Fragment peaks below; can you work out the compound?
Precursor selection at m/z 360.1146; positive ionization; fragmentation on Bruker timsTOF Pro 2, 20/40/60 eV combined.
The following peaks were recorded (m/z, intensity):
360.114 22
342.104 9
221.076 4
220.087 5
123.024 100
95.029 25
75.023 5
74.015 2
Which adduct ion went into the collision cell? [M+H]+
Exact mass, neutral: 359.1070
Empirical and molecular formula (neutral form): C21H14FN3O2
rdbe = 16
Structure, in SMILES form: O=C(Nc1ccccc1-c1nc2ccccc2[nH]c1=O)c1ccccc1F
